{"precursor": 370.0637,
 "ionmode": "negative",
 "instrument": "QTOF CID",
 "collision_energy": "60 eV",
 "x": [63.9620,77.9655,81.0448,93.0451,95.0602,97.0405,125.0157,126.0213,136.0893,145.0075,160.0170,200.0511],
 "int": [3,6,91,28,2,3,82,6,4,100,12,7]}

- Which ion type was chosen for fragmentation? [M-H]-
- Possible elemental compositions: C15H18ClN3O4S (+0.9 ppm), C19H15FNO4P (-3.5 ppm), C15H18ClF4NOS (-6.5 ppm), C15H15ClFN3O5 (+6.9 ppm); 151 CHNOPSFCl formulas within 10 ppm
- Best-fit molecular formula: C15H18ClN3O4S
- Can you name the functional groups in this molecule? carboxylic acid; sulfonamide; benzene ring; pyrazole; aryl chloride
- Deduced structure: Cn1ncc(C(=O)O)c1S(=O)(=O)NC(C)(C)Cc1ccccc1Cl
- Record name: 5-{[1-(2-chlorophenyl)-2-methylpropan-2-yl]sulfamoyl}-1-methyl-1H-pyrazole-4-carboxylic acid
